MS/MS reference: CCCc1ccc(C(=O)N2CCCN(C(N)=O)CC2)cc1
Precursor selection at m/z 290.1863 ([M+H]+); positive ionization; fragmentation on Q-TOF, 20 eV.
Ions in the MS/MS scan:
LARGE, > 30 %: 147.0808 [C10H11O+] | MEDIUM, 5–30 %: 247.1809 [C15H23N2O+], 290.1869 [C16H24N3O2+], 273.1601 [C16H21N2O2+] | SMALL, ≤ 5 %: 127.0870 [C6H11N2O+]
CCS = 170.1
